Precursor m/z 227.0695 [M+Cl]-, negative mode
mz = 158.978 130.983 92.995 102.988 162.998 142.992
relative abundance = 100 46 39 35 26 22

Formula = C8H16O5
Instrument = Orbitrap ID-X
Collision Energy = NCE 15/20/60 merged
